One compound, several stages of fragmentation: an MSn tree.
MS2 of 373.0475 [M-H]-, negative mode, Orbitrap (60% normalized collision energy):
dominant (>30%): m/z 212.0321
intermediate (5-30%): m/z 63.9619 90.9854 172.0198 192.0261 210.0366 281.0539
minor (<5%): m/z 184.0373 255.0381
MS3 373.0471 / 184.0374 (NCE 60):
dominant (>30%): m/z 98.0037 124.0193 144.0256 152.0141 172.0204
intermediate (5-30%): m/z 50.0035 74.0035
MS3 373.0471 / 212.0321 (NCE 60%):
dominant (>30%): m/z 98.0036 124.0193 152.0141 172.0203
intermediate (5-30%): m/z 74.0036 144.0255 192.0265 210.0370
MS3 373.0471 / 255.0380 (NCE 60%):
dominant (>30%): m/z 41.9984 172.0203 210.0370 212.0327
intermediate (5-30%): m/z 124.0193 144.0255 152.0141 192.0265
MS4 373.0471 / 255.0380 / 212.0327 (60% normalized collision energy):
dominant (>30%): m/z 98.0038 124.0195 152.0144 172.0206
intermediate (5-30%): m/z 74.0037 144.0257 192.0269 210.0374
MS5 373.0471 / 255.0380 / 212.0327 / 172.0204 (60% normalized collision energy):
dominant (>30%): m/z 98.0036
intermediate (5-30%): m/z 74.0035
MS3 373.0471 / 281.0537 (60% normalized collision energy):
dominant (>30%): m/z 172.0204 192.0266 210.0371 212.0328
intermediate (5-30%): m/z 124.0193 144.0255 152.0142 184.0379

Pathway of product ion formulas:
C15H12F3N2O4S-, minus C6H7NO4S gives C9H5F3N-
C15H12F3N2O4S-, minus C2H4O2S gives C13H8F3N2O2-
1. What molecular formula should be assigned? C15H13F3N2O4S
2. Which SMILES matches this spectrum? O=C(c1cc2cccc(C(F)(F)F)c2[nH]c1=O)N1CCS(=O)(=O)CC1
3. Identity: 4-[2-oxo-8-(trifluoromethyl)-1,2-dihydroquinoline-3-carbonyl]-1lambda6-thiomorpholine-1,1-dione
